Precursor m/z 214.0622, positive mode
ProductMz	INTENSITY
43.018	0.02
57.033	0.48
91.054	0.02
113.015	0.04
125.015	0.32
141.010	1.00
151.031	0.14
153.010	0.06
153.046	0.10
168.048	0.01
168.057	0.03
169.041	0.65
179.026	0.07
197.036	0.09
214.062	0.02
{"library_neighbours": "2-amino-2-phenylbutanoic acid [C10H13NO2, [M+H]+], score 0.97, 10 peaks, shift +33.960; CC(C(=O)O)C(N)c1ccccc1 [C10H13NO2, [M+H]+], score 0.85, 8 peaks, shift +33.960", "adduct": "[M+H]+", "candidate_formulas": "C8H8FN3O3 (-0.2 ppm), C5H13Cl2N5 (+0.6 ppm), C6H10F3N3S (+0.8 ppm), C9H12NO3P (-2.6 ppm), C10H12ClNO2 (-3.4 ppm)", "formula": "C10H12ClNO2", "rdbe": "5", "groups": "carboxylic acid; primary amine; benzene ring; aryl chloride", "name": "2-amino-2-(3-chlorophenyl)butanoic acid", "smiles": "CCC(N)(C(=O)O)c1cccc(Cl)c1", "instrument": "Orbitrap ID-X", "collision_energy": "NCE 20%"}
